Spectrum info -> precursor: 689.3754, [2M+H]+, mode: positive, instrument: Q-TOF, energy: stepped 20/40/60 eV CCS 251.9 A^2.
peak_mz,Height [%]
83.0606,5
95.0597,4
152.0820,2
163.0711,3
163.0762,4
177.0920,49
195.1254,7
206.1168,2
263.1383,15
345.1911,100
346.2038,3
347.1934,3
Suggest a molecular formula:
C18H24N4O3
Report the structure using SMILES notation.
CC(NC(=O)N(C)Cc1cnn(C)c1)c1ccc2c(c1)OCCCO2
